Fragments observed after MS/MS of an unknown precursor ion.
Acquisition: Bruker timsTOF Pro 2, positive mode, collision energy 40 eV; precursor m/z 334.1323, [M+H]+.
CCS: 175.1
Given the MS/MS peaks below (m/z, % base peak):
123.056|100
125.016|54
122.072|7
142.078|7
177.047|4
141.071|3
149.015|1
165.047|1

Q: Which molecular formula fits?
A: C17H20ClN3O2
Q: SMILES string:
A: Cc1cn(C)nc1C(=O)NC1(Cc2ccc(Cl)cc2)CCOC1
